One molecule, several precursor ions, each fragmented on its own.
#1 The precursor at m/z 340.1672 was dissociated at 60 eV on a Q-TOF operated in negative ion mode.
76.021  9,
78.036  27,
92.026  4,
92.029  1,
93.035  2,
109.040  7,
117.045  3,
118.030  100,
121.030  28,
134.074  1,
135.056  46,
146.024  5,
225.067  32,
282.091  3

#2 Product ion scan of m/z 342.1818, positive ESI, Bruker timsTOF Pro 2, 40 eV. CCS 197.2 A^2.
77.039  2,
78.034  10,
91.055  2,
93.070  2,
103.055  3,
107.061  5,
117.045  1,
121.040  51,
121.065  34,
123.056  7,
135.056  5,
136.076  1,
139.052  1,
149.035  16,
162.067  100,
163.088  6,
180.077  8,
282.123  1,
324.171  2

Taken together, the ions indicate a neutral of 341.1745 from 340.1672 as [M-H]-, 341.1745 from 342.1818 as [M+H]+.
Neutral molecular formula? C19H23N3O3
Which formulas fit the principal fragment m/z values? from the [M-H]- precursor, 146.024 C8H4NO2-, 135.056 C7H7N2O-, 118.030 C7H4NO-, 78.036 C5H4N-, 76.021 C5H2N-
Any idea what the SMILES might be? CNC(=O)c1ccc(C(=O)NC(C)c2ccc(OC(C)C)cc2)cn1
